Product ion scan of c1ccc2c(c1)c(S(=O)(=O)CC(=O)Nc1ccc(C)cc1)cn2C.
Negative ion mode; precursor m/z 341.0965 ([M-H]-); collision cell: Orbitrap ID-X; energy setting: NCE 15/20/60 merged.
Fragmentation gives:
strong (>30%): 208.0429 [C10H10NO2S-]
medium (5-30%): 63.9618 [O2S-] 129.0576 [C9H7N-] 341.0961 [C18H17N2O3S-]
weak (<5%): 76.9696 [CHO2S-] 78.9852 [CH3O2S-] 142.0653 252.0327
